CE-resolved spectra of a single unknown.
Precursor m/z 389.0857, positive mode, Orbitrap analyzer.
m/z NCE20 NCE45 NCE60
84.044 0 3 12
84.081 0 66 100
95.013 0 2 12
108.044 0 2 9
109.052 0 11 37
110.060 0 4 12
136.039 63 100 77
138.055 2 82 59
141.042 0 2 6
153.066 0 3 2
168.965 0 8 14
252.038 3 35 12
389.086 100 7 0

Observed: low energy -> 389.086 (C19H22BrN2O2+) base peak; high energy -> 84.081 (C5H10N+) base peak.
Question: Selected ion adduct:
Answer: [M+H]+
Question: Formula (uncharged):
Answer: C19H21BrN2O2
Question: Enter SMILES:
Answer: Cn1cc(C(=O)N2CCCCC2Cc2ccccc2Br)ccc1=O
